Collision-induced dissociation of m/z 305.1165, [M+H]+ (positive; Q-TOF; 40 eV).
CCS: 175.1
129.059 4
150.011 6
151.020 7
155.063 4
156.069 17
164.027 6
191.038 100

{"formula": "C15H17ClN4O", "smiles": "O=C1CCN(Cc2ccn(-c3ccc(Cl)cc3)n2)CCN1"}
